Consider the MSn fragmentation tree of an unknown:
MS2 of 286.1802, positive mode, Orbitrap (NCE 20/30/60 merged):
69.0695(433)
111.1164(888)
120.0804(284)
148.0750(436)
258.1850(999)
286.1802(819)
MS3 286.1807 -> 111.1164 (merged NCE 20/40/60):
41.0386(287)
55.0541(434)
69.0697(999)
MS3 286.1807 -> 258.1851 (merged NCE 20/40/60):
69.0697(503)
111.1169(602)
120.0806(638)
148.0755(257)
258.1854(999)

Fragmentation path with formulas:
C18H24NO2+ -(C10H9NO2)-> C8H15+
C18H24NO2+ -(CO)-> C17H24NO+
How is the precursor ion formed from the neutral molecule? [M+H-H2O]+
Based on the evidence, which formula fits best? C18H25NO3
Proposed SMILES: Cc1ccc(NC(=O)C2CCC(C)(C(=O)O)C2(C)C)cc1C
